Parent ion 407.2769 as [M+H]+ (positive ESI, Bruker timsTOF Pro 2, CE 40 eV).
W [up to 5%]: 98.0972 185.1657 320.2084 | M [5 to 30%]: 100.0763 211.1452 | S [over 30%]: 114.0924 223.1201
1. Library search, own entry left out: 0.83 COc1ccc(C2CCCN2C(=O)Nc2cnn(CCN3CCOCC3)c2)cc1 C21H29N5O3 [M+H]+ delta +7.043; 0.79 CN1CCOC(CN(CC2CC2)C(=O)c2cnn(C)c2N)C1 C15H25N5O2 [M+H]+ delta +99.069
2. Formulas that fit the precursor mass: C20H34N6O3 (+0.9 ppm), C18H31FN10 (-5.2 ppm), C22H43ClO2S (+5.9 ppm), C17H36ClFN8 (-9.7 ppm); 36 CHNOPSFCl formulas within 10 ppm
3. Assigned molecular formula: C20H34N6O3
4. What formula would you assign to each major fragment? 223.1201 C10H15N4O2+; 211.1452 C11H19N2O2+; 114.0924 C6H12NO+
5. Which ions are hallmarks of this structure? 100.0763 = methylene-morpholinium
6. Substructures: tertiary amine; urea; piperidine; morpholine; pyrazole
7. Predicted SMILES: C1CN(CCn2cc(NC(=O)N3CCCC(CN4CCOCC4)C3)cn2)CCO1
